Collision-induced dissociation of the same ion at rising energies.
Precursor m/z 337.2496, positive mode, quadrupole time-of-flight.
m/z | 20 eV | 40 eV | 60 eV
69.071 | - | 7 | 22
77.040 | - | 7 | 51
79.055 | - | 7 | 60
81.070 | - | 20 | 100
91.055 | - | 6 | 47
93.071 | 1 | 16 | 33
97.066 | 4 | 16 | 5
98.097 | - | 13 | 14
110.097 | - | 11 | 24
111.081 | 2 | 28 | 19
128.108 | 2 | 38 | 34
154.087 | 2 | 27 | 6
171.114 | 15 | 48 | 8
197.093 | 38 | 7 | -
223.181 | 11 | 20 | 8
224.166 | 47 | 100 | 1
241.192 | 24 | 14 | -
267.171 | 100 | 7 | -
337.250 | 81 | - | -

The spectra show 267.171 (C14H23N2O3+) as the strongest signal at low energy, with 81.070 (C6H9+) taking its place at high energy.
1. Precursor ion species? [M+H]+
2. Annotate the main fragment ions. 267.171 C14H23N2O3+; 241.192 C13H25N2O2+; 224.166 C13H22NO2+; 223.181 C13H23N2O+; 197.093 C9H13N2O3+; 171.114 C8H15N2O2+; 154.087 C8H12NO2+; 128.108 C7H14NO+
3. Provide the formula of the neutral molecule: C19H32N2O3
4. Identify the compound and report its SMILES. CC(C(=O)NCC1(CNC(=O)C(C)C2CC2)CCOCC1)C1CC1
